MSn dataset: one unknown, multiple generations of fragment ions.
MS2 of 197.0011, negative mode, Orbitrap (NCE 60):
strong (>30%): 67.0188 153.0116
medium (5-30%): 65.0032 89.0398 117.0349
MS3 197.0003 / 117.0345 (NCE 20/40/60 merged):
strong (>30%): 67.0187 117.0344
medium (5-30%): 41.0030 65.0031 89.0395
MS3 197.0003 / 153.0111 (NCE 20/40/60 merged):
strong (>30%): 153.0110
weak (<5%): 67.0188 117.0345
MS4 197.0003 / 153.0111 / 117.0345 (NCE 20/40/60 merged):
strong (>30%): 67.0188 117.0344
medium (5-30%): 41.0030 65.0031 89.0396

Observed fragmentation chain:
C9H6ClO3-, minus CHClO2 gives C8H5O-
C9H6ClO3-, minus CO2 gives C8H6ClO-, minus ClH gives C8H5O-
Adduct	[M-H]-
Formula	C9H7ClO3
Smiles	O=C(O)C1Cc2cc(Cl)ccc2O1
